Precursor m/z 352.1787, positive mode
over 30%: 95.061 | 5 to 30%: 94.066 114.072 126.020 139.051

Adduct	[M+H]+
Formula	C16H22FN5O3
Precursor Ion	C16H23FN5O3+
Rdbe	8
Smiles	COc1cc(C(=O)N(C)CC2CC(F)CN2Cc2nccn2C)on1
Instrument	Bruker timsTOF Pro 2
Collision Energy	60 eV
Ccs	177.2
